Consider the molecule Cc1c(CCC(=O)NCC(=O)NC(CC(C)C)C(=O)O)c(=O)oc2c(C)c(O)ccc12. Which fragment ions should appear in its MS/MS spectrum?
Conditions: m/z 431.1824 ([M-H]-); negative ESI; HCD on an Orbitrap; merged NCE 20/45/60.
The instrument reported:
large, 30-100%: 431.1805; 143.1178; 130.0862
medium, 5-30%: 387.1900; 300.0858; 256.0961; 237.1226; 217.0854; 212.1063; 202.0619; 201.0541; 189.0542; 187.1073; 185.1280; 150.0184; 149.0596; 123.0441; 73.0399
small, 0-5%: 243.0643; 215.0699
